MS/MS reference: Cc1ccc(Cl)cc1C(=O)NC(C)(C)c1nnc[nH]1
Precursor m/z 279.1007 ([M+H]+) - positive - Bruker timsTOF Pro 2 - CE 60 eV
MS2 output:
68.050  3 [C4H6N+]
82.041  24
83.061  3
89.039  42 [C7H5+]
91.054  5 [C7H7+]
99.000  26
110.072  40 [C5H8N3+]
125.016  100 [C7H6Cl+]
153.010  4 [C8H6ClO+]
CCS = 167.7
